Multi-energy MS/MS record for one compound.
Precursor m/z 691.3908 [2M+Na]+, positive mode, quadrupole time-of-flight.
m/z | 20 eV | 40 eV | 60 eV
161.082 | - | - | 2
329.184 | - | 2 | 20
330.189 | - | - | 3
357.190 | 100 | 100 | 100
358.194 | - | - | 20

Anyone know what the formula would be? C17H26N4O3. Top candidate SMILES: O1CCN(C(=O)Cn2cc(C3CCCCC3O)nn2)C(C2CC2)C1.
